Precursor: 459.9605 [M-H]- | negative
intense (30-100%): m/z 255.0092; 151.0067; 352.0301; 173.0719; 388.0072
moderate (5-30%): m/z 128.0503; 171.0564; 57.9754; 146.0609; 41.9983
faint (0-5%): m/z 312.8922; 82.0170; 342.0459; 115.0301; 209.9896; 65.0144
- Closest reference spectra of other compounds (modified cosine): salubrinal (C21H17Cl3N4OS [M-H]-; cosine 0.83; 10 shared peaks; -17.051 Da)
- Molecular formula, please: C18H15Cl4N3OS
- Compound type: Phenylpropanoids and polyketides > Cinnamic acids and derivatives > Cinnamic acid amides
- Elucidated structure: C(=CC(=O)NC(NC(=S)Nc1ccc(Cl)cc1)C(Cl)(Cl)Cl)c1ccccc1
- Instrument: Orbitrap ID-X, MSn scans merged into one pseudo-MS2
- Energy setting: stepped or merged NCE 15/20/40/60
